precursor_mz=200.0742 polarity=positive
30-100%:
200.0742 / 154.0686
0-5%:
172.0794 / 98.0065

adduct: [M+H]+
formula: C9H13NO2S
precursor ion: C9H14NO2S+
neutral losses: CO (carbon monoxide) to 172.0794, CH2O2 (formic acid (or H2O + CO)) to 154.0686
groups: carboxylic acid, thiazole
smiles: CC(C)(C)c1nc(CC(=O)O)cs1
instrument: Orbitrap ID-X
collision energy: 20% (normalized)
